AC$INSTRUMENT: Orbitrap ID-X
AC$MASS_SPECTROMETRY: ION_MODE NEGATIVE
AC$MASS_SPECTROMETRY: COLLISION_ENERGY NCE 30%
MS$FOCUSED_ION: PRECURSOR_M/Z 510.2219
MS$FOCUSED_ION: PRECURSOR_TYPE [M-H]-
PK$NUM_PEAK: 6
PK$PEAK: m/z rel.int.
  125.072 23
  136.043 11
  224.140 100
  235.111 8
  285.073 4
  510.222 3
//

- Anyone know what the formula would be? C23H37N5O4S2
- Calculated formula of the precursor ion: C23H36N5O4S2-
- Class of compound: Benzenoids / Benzene and substituted derivatives
- Any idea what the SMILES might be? CCNCCS(=O)(=O)NCC1(c2ccccc2)SC(NC(=O)C(C)(C)C)=NN1C(=O)C(C)(C)C
- Structure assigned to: Litronesib
